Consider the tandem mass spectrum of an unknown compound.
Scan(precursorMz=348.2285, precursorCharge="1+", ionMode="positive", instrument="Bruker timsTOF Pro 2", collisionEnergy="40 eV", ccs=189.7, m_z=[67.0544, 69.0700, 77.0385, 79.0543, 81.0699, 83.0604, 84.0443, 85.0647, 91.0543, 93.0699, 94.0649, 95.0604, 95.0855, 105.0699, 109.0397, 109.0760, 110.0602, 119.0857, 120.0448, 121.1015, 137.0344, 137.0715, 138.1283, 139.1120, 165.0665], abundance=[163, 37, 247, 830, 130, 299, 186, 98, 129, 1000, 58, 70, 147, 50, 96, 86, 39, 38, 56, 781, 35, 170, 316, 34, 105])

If [M+H]+ is correct, the neutral compound is 348.2285 - 1.0073 = 347.2212 Da.
formula_candidates=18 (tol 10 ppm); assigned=C19H29N3O3; error=+1.0 ppm; rdbe=7
Consistent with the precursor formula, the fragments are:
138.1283 C9H16N+, loss of C10H14N2O3
121.1015 C9H13+, loss of C10H17N3O3
93.0699 C7H9+, loss of C12H21N3O3
83.0604 C4H7N2+, loss of C15H23NO3
79.0543 C6H7+, loss of C13H23N3O3
Assign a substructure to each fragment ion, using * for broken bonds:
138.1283 *NC1CC(*)C12CCCCC2
121.1015 *C1CC(*)C12CCCCC2
79.0543 *C1(*)CCCCC1
The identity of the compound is CCOC1CC(NC(=O)CCc2nc(C3CC3)no2)C12CCCCC2, formula C19H29N3O3.
